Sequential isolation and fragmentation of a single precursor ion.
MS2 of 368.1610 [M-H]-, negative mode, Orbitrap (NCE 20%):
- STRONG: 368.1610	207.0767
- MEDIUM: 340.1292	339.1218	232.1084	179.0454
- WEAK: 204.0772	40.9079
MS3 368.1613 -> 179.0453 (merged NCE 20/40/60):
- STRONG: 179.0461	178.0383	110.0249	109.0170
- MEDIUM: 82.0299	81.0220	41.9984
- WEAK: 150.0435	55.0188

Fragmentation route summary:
C20H22N3O4- -(C12H15NO)-> C8H7N2O3-
formula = C20H23N3O4
smiles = c12cc(=O)c(OCC)cn1CCN(CCNC(=O)c1ccccc1C)C2=O
